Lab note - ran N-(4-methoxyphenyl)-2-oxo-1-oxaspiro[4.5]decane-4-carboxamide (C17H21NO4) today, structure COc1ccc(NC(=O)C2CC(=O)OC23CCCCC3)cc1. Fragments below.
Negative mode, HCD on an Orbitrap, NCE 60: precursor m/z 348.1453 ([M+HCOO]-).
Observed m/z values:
44.9979 0.07
107.0377 0.24
134.0249 0.21
161.0484 1.00
176.0720 0.28
188.0356 0.06
189.0434 0.34
204.0669 0.57
